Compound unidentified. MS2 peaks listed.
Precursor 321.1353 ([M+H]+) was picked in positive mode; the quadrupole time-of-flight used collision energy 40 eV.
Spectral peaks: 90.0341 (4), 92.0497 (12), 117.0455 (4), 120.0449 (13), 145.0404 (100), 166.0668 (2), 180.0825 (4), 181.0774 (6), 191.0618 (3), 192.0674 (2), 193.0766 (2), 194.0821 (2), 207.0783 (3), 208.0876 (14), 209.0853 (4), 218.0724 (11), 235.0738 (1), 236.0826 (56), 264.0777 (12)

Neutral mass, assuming [M+H]+: 321.1353 - 1.0073 = 320.1280 Da.
10 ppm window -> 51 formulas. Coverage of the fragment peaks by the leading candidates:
C15H17FN4O3 -1.4 ppm, 61%
C18H16N4O2 +2.2 ppm, 98%
C13H17ClN8 +4.9 ppm, 63%
C11H13FN10O +7.0 ppm, 98%
Tied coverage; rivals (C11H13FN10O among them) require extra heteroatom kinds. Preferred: C18H16N4O2, +2.2 ppm, RDBE 13.
Main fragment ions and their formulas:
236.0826 C14H10N3O+, loss of C4H7NO
208.0876 C13H10N3+, loss of C5H7NO2
145.0404 C8H5N2O+, loss of C10H12N2O
120.0449 C7H6NO+, loss of C11H11N3O
92.0497 C6H6N+, loss of C12H11N3O2
Rough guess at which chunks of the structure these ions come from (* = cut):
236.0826 *c1cccc(NC(=O)c2n[nH]c3ccccc23)c1
145.0404 *C(=O)c1n[nH]c2ccccc12
92.0497 *Nc1cccc(*)c1
So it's c1(NC(=O)c2n[nH]c3ccccc23)cccc(C(=O)NC2CC2)c1, which fits C18H16N4O2.
